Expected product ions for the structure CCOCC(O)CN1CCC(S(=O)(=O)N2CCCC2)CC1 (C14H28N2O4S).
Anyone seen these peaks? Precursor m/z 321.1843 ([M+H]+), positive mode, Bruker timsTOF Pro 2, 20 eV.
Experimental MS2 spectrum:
strong (>30%): 186.1492 250.1111 321.1848
medium (5-30%): 98.0969
weak (<5%): 204.0693
CCS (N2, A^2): 174.7
